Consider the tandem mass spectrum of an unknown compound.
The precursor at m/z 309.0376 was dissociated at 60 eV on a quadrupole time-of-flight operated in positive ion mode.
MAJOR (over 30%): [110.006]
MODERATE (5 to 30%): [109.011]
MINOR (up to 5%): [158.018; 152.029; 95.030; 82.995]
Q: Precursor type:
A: [M+H]+
Q: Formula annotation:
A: C13H10ClFN4S
Q: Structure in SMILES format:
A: Fc1ccc(NCc2nc(-c3cccs3)n[nH]2)c(Cl)c1
